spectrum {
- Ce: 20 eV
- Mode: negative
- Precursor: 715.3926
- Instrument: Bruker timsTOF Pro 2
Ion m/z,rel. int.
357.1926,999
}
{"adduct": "[2M-H]-", "formula": "C19H26N4O3", "fragments": "357.1926 C19H25N4O3-"}
